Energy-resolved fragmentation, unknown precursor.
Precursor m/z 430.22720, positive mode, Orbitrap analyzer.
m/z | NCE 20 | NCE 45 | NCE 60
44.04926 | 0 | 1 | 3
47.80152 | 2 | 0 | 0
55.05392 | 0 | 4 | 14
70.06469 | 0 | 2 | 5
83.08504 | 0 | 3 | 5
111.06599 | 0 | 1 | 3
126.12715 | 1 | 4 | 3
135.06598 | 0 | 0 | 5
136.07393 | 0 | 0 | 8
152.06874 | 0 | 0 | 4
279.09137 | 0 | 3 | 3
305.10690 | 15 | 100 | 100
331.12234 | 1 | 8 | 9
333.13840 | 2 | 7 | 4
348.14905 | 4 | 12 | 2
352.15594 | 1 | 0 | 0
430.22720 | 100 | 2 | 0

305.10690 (C14H17N4O2S+) becomes the base peak at high energy, while 430.22720 (C22H32N5O2S+) holds that role at low energy.
adduct: [M+H]+
formula: C22H31N5O2S
name: 2-(4-CYCLOHEXYLPIPERAZIN-1-YL)-5-(3,4-DIMETHYLBENZENESULFONYL)PYRIMIDIN-4-AMINE
smiles: Cc1ccc(S(=O)(=O)c2cnc(N3CCN(C4CCCCC4)CC3)nc2N)cc1C
